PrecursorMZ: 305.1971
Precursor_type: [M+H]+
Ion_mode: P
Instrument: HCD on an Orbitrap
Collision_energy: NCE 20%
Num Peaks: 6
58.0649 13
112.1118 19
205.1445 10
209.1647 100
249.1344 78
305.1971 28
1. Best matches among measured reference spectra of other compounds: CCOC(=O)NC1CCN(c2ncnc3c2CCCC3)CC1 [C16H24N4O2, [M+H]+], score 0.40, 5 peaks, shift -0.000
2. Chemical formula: C16H24N4O2
3. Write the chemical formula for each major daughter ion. 249.1344 C12H17N4O2+; 209.1647 C12H21N2O+; 112.1118 C7H14N+
4. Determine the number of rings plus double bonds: 7
5. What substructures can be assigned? lactam; tertiary amine; piperidine; pyrimidine
6. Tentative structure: CN1CC(CN2CCCC(COc3ncccn3)C2)CC1=O
